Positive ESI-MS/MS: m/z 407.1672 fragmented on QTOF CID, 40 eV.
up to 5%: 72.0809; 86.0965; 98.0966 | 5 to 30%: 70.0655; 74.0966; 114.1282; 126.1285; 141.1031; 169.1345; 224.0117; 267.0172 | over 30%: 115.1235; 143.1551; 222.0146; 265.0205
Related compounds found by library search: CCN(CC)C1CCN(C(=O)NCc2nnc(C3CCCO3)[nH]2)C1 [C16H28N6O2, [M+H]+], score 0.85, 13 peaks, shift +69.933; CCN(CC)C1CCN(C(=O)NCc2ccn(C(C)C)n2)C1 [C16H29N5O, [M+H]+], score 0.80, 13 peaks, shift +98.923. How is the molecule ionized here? [M+H]+. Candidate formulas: C13H26F4N6S2 (+0.7 ppm), C20H27ClN4OS (+1.3 ppm), C18H26N6OS2 (-2.5 ppm); 151 CHNOPSFCl formulas within 10 ppm. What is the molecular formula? C20H27ClN4OS. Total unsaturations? 9. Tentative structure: C1(N(CC)CC)CCN(C(=O)NCCc2csc(-c3ccc(Cl)cc3)n2)C1.
